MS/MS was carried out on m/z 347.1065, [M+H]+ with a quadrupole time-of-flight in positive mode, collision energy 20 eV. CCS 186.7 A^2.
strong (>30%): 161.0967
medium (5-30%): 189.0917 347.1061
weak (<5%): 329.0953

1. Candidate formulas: C17H18N2O4S (+1.4 ppm), C14H16F2N2O6 (+4.6 ppm), C12H16F2N6O2S (-9.0 ppm); 94 CHNOPSFCl formulas within 10 ppm
2. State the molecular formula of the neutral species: C17H18N2O4S
3. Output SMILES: COc1cc(C2(C(=O)NCc3nc(C(=O)O)cs3)CC2)ccc1C
4. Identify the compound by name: 2-({[1-(3-methoxy-4-methylphenyl)cyclopropyl]formamido}methyl)-1,3-thiazole-4-carboxylic acid
